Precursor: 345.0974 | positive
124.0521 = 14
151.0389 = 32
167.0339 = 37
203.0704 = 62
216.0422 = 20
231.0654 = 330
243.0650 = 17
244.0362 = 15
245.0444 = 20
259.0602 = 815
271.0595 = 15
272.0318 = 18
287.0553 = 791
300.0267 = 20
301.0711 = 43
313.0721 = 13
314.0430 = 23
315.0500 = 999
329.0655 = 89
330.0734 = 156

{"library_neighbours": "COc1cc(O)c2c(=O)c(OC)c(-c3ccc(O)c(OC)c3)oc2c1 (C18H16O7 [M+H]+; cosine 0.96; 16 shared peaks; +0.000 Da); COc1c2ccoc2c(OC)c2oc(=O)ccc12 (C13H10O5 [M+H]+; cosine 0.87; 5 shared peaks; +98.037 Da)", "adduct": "[M+H]+", "formula": "C18H16O7", "fragments": "330.0734 C17H14O7+, 329.0655 C17H13O7+, 315.0500 C16H11O7+, 301.0711 C16H13O6+, 287.0553 C15H11O6+", "neutral_losses": "CH3 (a methyl radical) to 330.0734", "class": "Phenylpropanoids and polyketides / Flavonoids", "np_class": "Shikimates and Phenylpropanoids > Flavonoids > Flavonols", "smiles": "COc1cc(O)c2c(=O)c(OC)c(-c3ccc(OC)c(O)c3)oc2c1", "name": "Ayanin", "reported_from": "Melicope semecarpifolia, Kaempferia parviflora, Heliotropium chenopodiaceum and others", "instrument": "Orbitrap ID-X", "collision_energy": "NCE 60"}
